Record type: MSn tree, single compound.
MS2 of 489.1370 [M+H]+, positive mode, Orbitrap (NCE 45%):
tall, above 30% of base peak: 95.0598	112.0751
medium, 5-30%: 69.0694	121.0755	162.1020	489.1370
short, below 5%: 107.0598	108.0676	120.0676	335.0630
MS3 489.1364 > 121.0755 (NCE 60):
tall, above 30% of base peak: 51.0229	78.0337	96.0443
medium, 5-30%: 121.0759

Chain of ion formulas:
C21H25N6O4S2+ -(C14H16N4O4S2)-> C7H9N2+
1. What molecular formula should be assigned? C21H24N6O4S2
2. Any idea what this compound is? 1-({4-[5-(PIPERIDINE-1-CARBONYL)-1,3,4-OXADIAZOL-2-YL]THIOPHEN-2-YL}SULFONYL)-4-(PYRIDIN-2-YL)PIPERAZINE
3. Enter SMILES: O=C(c1nnc(-c2csc(S(=O)(=O)N3CCN(c4ccccn4)CC3)c2)o1)N1CCCCC1
